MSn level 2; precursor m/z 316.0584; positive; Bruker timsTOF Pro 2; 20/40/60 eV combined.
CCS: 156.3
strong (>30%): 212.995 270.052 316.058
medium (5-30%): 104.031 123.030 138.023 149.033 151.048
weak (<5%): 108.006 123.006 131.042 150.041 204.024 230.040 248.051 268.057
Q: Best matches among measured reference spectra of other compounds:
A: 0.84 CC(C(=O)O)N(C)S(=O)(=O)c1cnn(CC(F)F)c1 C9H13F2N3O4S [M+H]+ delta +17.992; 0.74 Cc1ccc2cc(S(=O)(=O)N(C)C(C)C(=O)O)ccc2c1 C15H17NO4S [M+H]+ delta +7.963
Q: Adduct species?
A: [M+H]+
Q: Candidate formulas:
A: C13H14ClNO6 (+0.5 ppm), C10H16F2NO4PS (+1.8 ppm), C9H12F3N3O4S (+3.4 ppm), C7H9F4N7OS (-4.5 ppm), C10H11FN5O4P (-6.8 ppm); 73 CHNOPSFCl formulas within 10 ppm
Q: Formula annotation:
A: C9H12F3N3O4S
Q: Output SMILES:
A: n1cc(C(F)(F)F)c(S(=O)(=O)N(C)C(C)C(=O)O)n1C
Q: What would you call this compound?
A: 2-[N-methyl-1-methyl-4-(trifluoromethyl)-1H-pyrazole-5-sulfonamido]propanoic acid
